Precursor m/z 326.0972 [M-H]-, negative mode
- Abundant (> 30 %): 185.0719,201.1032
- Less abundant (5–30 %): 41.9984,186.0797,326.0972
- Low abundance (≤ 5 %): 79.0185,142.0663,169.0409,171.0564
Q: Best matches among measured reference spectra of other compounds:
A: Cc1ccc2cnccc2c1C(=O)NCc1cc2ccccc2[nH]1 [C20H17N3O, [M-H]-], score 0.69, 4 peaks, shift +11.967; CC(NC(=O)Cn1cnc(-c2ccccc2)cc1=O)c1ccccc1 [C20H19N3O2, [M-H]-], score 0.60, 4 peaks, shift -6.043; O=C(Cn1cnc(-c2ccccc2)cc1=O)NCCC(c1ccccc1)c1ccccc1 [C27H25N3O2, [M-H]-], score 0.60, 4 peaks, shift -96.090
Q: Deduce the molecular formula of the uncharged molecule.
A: C17H17N3O2S
Q: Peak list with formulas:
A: 41.9984 CNO-
Q: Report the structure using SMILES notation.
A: CC(C)(C)c1ccc(C(=O)Nc2nnc(-c3ccco3)s2)cc1
Q: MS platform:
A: Orbitrap ID-X, MSn scans merged into one pseudo-MS2
Q: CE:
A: stepped or merged NCE 20/40/45/60
